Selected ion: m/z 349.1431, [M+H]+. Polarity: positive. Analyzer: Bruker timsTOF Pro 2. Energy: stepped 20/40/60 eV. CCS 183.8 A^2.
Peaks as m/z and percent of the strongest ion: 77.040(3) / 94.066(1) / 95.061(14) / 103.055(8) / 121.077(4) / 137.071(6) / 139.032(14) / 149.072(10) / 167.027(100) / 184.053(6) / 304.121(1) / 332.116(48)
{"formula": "C17H21ClN4O2", "smiles": "Cc1cc(Cl)c(C(=O)NCC(Cc2cnn(C)c2)C(N)=O)cc1C"}
